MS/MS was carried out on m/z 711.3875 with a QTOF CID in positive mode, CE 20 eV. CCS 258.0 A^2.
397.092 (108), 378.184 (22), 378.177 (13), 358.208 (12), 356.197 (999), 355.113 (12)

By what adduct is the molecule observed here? [2M+H]+. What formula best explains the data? C20H25N3O3.
